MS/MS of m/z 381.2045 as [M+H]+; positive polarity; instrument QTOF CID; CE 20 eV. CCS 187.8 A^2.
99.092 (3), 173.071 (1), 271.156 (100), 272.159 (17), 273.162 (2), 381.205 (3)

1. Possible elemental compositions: C11H26FN10O2P (+2.7 ppm), C20H24N6O2 (+3.0 ppm), C14H28F4N2O5 (+10.0 ppm); 62 CHNOPSFCl formulas within 10 ppm
2. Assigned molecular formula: C20H24N6O2
3. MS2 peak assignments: 271.156 C15H19N4O+; 99.092 C5H11N2+
4. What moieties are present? amide; tertiary amine; benzene ring; piperazine; pyrazole
5. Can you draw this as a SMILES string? CN1CCN(C(=O)Cc2nn(C)c3ccccc23)CC1c1nc(C2CC2)no1
